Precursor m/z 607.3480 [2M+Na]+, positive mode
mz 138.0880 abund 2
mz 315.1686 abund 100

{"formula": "C16H24N2O3", "precursor_ion": "C32H48N4NaO6+", "fragments": "315.1686 C16H24N2NaO3+", "instrument": "Bruker timsTOF Pro 2", "collision_energy": "40 eV", "ccs": "242.7"}
